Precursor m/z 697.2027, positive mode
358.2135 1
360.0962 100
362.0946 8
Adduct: [2M+Na]+
Composition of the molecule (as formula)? C16H17F2N3OS
Which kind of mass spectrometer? Bruker timsTOF Pro 2
Energy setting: 40 eV
CCS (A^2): 257.6
